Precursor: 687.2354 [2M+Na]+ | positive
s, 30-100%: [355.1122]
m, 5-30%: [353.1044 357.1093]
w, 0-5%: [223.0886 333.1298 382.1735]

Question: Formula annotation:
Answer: C14H24N2O3S2
Question: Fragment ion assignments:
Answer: 355.1122 C14H24N2NaO3S2+
Question: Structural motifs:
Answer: amide, sulfonamide, thioether, pyrrolidine
Question: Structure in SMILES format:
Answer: O=C(C1CCCN1S(=O)(=O)C1CCCC1)N1CCSCC1
Question: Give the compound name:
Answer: 4-[1-(cyclopentanesulfonyl)pyrrolidine-2-carbonyl]thiomorpholine
Question: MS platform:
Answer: Bruker timsTOF Pro 2
Question: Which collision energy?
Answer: 40 eV
Question: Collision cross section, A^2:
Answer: 252.3
